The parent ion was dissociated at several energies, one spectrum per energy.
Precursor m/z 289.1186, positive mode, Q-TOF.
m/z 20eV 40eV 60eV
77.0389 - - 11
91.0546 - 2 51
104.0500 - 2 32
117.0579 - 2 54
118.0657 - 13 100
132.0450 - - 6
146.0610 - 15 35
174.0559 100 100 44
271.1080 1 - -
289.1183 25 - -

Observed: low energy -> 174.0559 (C10H8NO2+) base peak; high energy -> 118.0657 (C8H8N+) base peak.
Question: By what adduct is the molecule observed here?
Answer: [M+H]+
Question: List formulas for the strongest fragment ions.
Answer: 174.0559 C10H8NO2+; 146.0610 C9H8NO+; 118.0657 C8H8N+; 117.0579 C8H7N+; 104.0500 C7H6N+; 91.0546 C7H7+; 77.0389 C6H5+
Question: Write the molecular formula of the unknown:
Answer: C15H16N2O4
Question: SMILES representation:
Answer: O=C1CCc2cc(C(=O)N3CCC(C(=O)O)C3)ccc2N1
